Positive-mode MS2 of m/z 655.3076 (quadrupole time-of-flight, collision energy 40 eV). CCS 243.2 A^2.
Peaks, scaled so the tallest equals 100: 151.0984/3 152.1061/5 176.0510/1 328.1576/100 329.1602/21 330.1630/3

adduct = [2M+H]+
precursor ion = C34H37F2N10O2+
formula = C17H18FN5O
smiles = CCc1nnc2n1CCN(Cc1coc(-c3ccc(F)cc3)n1)C2
